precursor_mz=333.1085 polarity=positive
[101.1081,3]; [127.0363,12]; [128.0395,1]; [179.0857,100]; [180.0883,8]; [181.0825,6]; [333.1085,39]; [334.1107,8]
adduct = [M+H]+
formula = C14H18F2N2O3S
fragments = 127.0363 C7H5F2+
groups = amide; sulfonamide; benzene ring; piperazine; aryl fluoride
smiles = CC1CN(C(=O)Cc2cc(F)ccc2F)CCN1S(C)(=O)=O
instrument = Bruker timsTOF Pro 2
collision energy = 20 eV
ccs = 167.6
